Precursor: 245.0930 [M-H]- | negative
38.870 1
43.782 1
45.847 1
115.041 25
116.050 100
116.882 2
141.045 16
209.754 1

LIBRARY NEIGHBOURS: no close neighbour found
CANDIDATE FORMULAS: C13H14N2O3 (-0.7 ppm), C9H18F3O2P (+2.5 ppm), C8H14F4N2O2 (+4.6 ppm), C11H19O4P (-7.4 ppm), C11H13F3N2O (+9.3 ppm); 15 CHNOPSFCl formulas within 10 ppm
FORMULA: C13H14N2O3
PRECURSOR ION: C13H13N2O3-
FRAGMENTS: 141.045 C9H5N2-, 116.050 C8H6N-, 115.041 C5H7O3-
SMILES: c1cc(C(=O)NC(C)CC(=O)O)ccc1CC#N
INSTRUMENT: Bruker timsTOF Pro 2
COLLISION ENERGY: 60 eV
CCS: 163.2
